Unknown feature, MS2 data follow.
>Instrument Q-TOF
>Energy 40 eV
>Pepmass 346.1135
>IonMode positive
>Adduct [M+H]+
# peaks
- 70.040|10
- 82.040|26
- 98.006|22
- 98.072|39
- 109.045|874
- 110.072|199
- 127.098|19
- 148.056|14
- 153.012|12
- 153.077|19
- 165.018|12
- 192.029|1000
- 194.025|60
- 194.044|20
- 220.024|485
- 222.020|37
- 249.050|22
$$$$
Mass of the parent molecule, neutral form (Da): 345.1060
Formula, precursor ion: C16H17FN5OS+
What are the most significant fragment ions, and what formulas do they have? 220.024 C11H7FNOS+, 192.029 C10H7FNS+, 110.072 C5H8N3+, 109.045 C7H6F+, 98.072 C4H8N3+
What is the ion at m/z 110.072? C5H8N3+
Loss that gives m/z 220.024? C5H10N4
Neutral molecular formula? C16H16FN5OS
DBE: 11
Can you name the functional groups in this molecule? amide; benzene ring; thiazole; aryl fluoride
Compound: N-[(4-ethyl-4H-1,2,4-triazol-3-yl)methyl]-2-[(4-fluorophenyl)methyl]-1,3-thiazole-5-carboxamide
Compound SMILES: CCn1cnnc1CNC(=O)c1cnc(Cc2ccc(F)cc2)s1
